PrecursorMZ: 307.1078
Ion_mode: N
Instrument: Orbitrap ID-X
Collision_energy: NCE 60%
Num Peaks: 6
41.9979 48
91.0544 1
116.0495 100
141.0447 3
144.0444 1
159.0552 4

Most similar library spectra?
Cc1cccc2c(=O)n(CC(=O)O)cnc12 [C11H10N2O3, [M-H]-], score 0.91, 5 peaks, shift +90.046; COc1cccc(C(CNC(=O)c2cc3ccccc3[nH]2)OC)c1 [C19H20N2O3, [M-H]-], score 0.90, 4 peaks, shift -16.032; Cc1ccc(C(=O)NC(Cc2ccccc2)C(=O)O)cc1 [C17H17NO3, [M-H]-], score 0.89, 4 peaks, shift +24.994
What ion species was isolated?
[M-H]-
Formulas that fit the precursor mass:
C11H13FN8O2 (+1.7 ppm), C18H16N2O3 (-3.3 ppm), C8H17ClF4N6 (+3.7 ppm), C10H18ClFN6O2 (-4.2 ppm); 22 CHNOPSFCl formulas within 5 ppm
What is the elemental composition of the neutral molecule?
C18H16N2O3
Label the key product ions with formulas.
159.0552 C9H7N2O-, 141.0447 C9H5N2-, 116.0495 C8H6N-, 41.9979 CNO-
Do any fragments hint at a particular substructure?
41.9979 = cyanate
SMILES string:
O=C(NC(Cc1ccccc1)C(=O)O)c1cc2ccccc2[nH]1
